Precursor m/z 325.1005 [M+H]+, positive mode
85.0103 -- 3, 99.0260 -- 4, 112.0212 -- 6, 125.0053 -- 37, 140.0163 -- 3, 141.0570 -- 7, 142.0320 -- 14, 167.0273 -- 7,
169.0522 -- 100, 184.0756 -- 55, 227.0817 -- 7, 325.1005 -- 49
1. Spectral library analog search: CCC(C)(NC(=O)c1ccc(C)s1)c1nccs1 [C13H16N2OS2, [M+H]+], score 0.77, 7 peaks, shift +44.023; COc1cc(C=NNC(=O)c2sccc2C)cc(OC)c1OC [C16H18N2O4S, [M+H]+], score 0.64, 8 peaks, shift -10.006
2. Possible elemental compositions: C18H16N2O2S (-0.1 ppm), C9H20Cl2F2N4O2 (+0.3 ppm), C17H18ClFO3 (+1.2 ppm), C13H16F4N2OS (+3.9 ppm); 35 CHNOPSFCl formulas within 5 ppm
3. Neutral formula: C18H16N2O2S
4. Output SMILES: COc1ccc(C=NNC(=O)c2sccc2C)c2ccccc12
5. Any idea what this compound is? N'-[(4-methoxy-1-naphthyl)methylene]-3-methyl-2-thiophenecarbohydrazide
6. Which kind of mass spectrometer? Orbitrap ID-X
7. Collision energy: NCE 20/30/60 merged
